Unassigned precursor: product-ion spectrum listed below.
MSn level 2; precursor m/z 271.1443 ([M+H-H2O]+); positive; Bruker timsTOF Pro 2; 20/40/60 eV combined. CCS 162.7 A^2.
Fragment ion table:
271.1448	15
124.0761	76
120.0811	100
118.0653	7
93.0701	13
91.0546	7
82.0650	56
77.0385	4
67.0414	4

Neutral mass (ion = [M+H-H2O]+): 271.1443 + 17.0033 = 288.1476 Da.
10 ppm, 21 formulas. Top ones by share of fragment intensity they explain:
C16H20N2O3 +0.7 ppm, 99%
C13H21FN2O4 -3.3 ppm, 99%
C10H21N6O2P +4.3 ppm, 99%
C9H17FN8O2 +6.0 ppm, 99%
Tied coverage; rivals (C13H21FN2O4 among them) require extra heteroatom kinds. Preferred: C16H20N2O3, +0.7 ppm, RDBE 8.
Interpretation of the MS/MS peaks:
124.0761 C7H10NO+, loss of C9H9NO
120.0811 C8H10N+, loss of C8H9NO2
118.0653 C8H8N+, loss of C8H11NO2
93.0701 C7H9+, loss of C9H10N2O2
91.0546 C7H7+, loss of C9H12N2O2; benzyl/tropylium
82.0650 C5H8N+, loss of C11H11NO2
77.0385 C6H5+, loss of C10H14N2O2; phenyl
67.0414 C4H5N+, loss of C12H14NO2
Annotation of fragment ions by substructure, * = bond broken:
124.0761 *C(C)c1c(C)noc1C
120.0811 *Cc1ccccc1CN*
118.0653 *Cc1ccccc1CN*
77.0385 *c1ccccc1*
Identified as Cc1noc(C)c1C(C)C(=O)NCc1ccccc1CO (molecular formula C16H20N2O3).
